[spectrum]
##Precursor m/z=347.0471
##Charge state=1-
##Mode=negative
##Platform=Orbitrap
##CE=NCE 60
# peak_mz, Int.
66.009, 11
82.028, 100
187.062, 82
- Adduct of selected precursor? [M-H]-
- Possible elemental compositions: C16H14Cl2N4O (-0.3 ppm), C11H19ClFO7P (+0.8 ppm), C14H13ClN6OS (-4.7 ppm), C12H20ClF2O3PS (+4.7 ppm); 67 CHNOPSFCl formulas within 5 ppm
- Top-ranked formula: C16H14Cl2N4O
- Write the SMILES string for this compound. Clc1cccc(Cl)c1COc1cccc(CNc2ncn[nH]2)c1
